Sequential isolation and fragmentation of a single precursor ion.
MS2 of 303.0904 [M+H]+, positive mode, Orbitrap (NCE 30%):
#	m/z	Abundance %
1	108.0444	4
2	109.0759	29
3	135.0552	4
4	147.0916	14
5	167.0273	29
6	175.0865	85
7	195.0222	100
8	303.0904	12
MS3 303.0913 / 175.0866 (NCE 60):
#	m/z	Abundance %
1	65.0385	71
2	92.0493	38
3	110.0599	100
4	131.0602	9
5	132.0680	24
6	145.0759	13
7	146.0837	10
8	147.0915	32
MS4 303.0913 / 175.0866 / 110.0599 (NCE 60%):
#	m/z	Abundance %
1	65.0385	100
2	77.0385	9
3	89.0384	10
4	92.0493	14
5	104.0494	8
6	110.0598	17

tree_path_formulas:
C14H15N4O2S+, minus C4H4N2OS gives C10H11N2O+
Q: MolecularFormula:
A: C14H14N4O2S
Q: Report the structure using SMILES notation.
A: Cc1ccnc(NC(=O)CC2CSc3nccc(=O)n32)c1
